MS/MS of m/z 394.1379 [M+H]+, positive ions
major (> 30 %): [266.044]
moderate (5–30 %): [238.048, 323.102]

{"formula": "C19H18F3N3O3", "rdbe": "11", "smiles": "CC1C(=O)NCCCN1C(=O)c1ccc(Oc2ccc(C(F)(F)F)cn2)cc1", "instrument": "Bruker timsTOF Pro 2", "collision_energy": "40 eV", "ccs": "183.6"}
